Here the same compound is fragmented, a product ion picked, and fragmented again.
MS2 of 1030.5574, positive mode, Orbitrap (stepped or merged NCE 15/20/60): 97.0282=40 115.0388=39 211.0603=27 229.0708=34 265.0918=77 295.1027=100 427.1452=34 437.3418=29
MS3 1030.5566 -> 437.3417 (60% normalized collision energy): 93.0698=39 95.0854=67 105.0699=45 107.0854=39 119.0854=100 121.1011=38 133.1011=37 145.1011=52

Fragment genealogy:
C51H84NO20+ -(C21H39NO18)-> C30H45O2+
adduct	[M+NH4]+
formula	C51H80O20
class	Prenol lipids / Terpene glycosides
smiles	OC1C(OCC2OC(OC3CCC4(C)C(CCC5(C)C4CC=C4C6C(C)C(=C)CCC6(C(=O)O)CCC45C)C3(C)C)C(O)C(O)C2OC2OCC(O)C(O)C2O)OCC(O)C1OC1OCC(O)C(O)C1O
